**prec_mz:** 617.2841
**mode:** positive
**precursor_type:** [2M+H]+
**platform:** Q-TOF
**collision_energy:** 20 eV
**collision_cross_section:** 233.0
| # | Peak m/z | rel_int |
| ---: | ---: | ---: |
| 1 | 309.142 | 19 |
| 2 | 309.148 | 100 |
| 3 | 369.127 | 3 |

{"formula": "C16H16N6O"}
